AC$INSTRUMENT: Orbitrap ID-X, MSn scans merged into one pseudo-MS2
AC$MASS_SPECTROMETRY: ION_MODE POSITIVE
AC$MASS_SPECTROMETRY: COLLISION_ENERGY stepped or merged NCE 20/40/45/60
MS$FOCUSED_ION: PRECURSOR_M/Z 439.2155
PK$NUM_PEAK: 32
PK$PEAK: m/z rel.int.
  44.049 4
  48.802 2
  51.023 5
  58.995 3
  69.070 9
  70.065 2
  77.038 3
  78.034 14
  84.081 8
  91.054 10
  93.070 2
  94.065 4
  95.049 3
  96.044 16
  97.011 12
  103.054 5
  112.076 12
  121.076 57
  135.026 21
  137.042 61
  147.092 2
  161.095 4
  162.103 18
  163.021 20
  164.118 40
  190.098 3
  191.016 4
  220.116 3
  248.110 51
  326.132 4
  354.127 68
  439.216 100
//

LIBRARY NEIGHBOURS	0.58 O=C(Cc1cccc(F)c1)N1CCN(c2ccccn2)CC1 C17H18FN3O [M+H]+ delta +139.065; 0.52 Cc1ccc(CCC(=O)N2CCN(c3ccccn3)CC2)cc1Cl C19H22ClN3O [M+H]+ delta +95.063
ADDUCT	[M+H]+
NEUTRAL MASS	438.2089
CANDIDATE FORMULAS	C21H28F2N4O4 (+0.8 ppm), C24H30N4O2S (-1.7 ppm), C18H35ClF4N2OS (-2.9 ppm), C18H35ClN4O4S (+3.4 ppm); 74 CHNOPSFCl formulas within 5 ppm
FORMULA	C24H30N4O2S
PRECURSOR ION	C24H31N4O2S+
NEUTRAL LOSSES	C5H11N (piperidine) to 354.127
RDBE	12
GROUPS	amide, pyridine, piperidine, piperazine, thiophene
SMILES	O=C(c1cc2c(s1)CCC(C(=O)N1CCN(c3ccccn3)CC1)C2)N1CCCCC1
NAME	1-[2-(PIPERIDINE-1-CARBONYL)-4,5,6,7-TETRAHYDRO-1-BENZOTHIOPHENE-5-CARBONYL]-4-(PYRIDIN-2-YL)PIPERAZINE
